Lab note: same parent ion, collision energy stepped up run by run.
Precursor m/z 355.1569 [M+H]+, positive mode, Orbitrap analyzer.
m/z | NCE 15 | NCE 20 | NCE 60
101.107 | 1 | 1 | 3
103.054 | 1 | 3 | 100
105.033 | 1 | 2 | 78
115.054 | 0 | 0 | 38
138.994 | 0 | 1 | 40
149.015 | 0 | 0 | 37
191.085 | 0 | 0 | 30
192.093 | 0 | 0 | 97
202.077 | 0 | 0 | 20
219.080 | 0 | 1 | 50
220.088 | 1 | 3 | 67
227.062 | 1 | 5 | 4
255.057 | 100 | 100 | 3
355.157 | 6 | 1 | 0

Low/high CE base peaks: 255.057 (C16H12ClO+) / 103.054 (C8H7+).
Fragments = 255.057 C16H12ClO+; 220.088 C13H15ClN+; 219.080 C16H11O+; 202.077 C16H10+; 192.093 C15H12+; 191.085 C15H11+; 149.015 C9H6Cl+; 138.994 C7H4ClO+
Formula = C21H23ClN2O
Smiles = CN1CCN(C2=C(c3ccccc3)CCOc3cc(Cl)ccc32)CC1
